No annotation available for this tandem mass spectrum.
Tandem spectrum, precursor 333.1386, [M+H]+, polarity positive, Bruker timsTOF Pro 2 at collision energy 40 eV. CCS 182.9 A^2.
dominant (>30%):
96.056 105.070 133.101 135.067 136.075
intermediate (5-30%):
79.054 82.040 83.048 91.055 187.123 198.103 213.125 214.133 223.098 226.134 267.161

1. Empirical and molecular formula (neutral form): C16H20N4O2S
2. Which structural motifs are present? nitrile; sulfonamide; benzene ring; pyrazole
3. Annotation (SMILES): CCc1ccc(S(=O)(=O)Nc2ccn(CCC#N)n2)cc1CC
